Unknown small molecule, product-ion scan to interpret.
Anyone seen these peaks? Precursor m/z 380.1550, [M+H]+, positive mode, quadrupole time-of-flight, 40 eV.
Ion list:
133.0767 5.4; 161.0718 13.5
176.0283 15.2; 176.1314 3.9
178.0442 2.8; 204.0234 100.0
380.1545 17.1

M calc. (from [M+H]+): 380.1550 - 1.0073 = 379.1477 Da
Taking C20H21N5OS from the 94 candidates at 10 ppm (+2.7 ppm error, RDBE 13).
Here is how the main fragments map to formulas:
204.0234 C9H6N3OS+, loss of C11H16N2
176.1314 C11H16N2+, loss of C9H6N3OS
176.0283 C8H6N3S+, loss of C12H16N2O
161.0718 C9H9N2O+, loss of C11H13N3S
133.0767 C8H9N2+, loss of C12H13N3OS
Substructure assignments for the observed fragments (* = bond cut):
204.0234 *C(=O)c1sc(-c2ncccn2)nc1C
176.1314 *N1CC(C)CN(C)c2ccccc21
176.0283 *c1sc(-c2ncccn2)nc1C
Spectrum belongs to 1,3-dimethyl-5-[4-methyl-2-(pyrimidin-2-yl)-1,3-thiazole-5-carbonyl]-2,3,4,5-tetrahydro-1H-1,5-benzodiazepine (C20H21N5OS); structure given as Cc1nc(-c2ncccn2)sc1C(=O)N1CC(C)CN(C)c2ccccc21.
